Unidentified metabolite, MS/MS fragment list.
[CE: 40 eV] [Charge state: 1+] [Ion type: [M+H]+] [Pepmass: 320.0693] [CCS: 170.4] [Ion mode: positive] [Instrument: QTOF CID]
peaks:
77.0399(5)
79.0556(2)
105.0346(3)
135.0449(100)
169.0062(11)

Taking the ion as [M+H]+, the neutral mass is 320.0693 - 1.0073 = 319.0620 Da.
Accurate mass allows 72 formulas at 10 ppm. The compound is C16H14ClNO4 (+2.8 ppm, 10 rings plus double bonds).
Top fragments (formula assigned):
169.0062 C8H6ClO2+, loss of C8H9NO2
135.0449 C8H7O2+, loss of C8H8ClNO2; methylenedioxybenzyl or methoxybenzoyl
77.0399 C6H5+, loss of C10H10ClNO4; phenyl
Structural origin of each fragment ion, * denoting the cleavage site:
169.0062 *C(=O)c1c(Cl)cccc1OC
135.0449 *Cc1ccc2c(c1)OCO2
Output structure COc1cccc(Cl)c1C(=O)NCc1ccc2c(c1)OCO2, formula C16H14ClNO4.
